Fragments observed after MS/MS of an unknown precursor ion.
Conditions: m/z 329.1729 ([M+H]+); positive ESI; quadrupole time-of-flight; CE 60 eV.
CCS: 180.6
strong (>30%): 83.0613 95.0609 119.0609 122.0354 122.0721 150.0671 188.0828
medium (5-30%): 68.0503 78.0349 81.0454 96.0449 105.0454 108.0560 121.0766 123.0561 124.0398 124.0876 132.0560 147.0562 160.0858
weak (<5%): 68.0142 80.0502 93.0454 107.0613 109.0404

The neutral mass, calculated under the [M+H]+ assumption, is 329.1729 - 1.0073 = 328.1656 Da.
45 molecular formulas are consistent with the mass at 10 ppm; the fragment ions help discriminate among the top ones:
C13H21FN6O3 -0.9 ppm, 92%
C16H20N6O2 +2.6 ppm, 95%
C11H21ClN10 +5.2 ppm, 93%
For C16H20N6O2, m/z 68.0142 corresponds to C3H2NO+; C11H21ClN10 offers no such fragment.
Formula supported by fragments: C16H20N6O2, +2.6 ppm, RDBE 10.
Annotated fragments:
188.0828 C10H10N3O+, loss of C6H11N3O
122.0721 C6H8N3+, loss of C10H13N3O2
122.0354 C5H4N3O+, loss of C11H17N3O
95.0609 C5H7N2+, loss of C11H14N4O2
83.0613 C4H7N2+, loss of C12H14N4O2
Fragment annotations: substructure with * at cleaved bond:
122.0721 *N1CCCc2n[nH]cc21
83.0613 *c1nccn1C
Compound: CN1C(=O)CC(C(=O)N2CCCc3n[nH]cc32)C1c1nccn1C; Formula: C16H20N6O2
Exact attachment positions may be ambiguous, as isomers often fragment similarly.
